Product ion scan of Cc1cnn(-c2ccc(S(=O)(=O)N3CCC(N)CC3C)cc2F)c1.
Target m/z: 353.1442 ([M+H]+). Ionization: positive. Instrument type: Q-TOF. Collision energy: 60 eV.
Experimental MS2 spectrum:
Product m/z, I, Annotation
175.068, 100, C10H8FN2+
135.038, 69, 
108.025, 68, 
191.062, 59, 
148.057, 56, 
176.075, 47, 
155.061, 29, 
128.050, 25, 
